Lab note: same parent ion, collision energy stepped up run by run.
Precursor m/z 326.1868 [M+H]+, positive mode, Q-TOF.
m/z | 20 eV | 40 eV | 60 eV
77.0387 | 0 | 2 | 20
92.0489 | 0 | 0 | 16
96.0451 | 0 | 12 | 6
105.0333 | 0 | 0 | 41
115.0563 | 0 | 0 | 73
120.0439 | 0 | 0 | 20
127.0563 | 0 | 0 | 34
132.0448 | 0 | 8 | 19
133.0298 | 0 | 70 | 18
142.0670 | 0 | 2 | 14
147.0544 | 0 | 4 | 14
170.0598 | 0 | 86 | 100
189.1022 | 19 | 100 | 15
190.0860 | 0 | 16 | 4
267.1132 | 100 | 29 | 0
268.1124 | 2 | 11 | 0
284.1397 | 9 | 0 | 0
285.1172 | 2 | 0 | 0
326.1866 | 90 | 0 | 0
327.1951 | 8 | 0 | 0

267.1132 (C16H15N2O2+) rules the low-energy spectrum, and 170.0598 (C11H8NO+) rules the high-energy one.
fragments	267.1132 C16H15N2O2+, 190.0860 C11H12NO2+, 189.1022 C11H13N2O+, 170.0598 C11H8NO+, 147.0544 C8H7N2O+, 142.0670 C10H8N+, 133.0298 C8H5O2+, 132.0448 C8H6NO+
formula	C19H23N3O2
smiles	CCCNC(=O)c1cccc(C(=O)N(c2cccnc2)C(C)C)c1
name	N1-(propan-2-yl)-N3-propyl-N1-(pyridin-3-yl)benzene-1,3-dicarboxamide
